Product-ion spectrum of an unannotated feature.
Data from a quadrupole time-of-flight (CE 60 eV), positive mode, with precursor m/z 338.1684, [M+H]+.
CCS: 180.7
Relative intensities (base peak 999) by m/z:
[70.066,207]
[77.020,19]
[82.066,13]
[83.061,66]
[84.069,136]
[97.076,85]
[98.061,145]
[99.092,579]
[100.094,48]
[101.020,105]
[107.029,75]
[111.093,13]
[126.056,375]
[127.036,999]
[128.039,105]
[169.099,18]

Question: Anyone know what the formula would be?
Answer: C17H21F2N3O2
Question: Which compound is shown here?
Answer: 1-(2-{4-[(2,3-difluorophenyl)methyl]piperazin-1-yl}ethyl)pyrrolidine-2,5-dione
Question: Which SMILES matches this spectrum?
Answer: O=C1CCC(=O)N1CCN1CCN(Cc2cccc(F)c2F)CC1
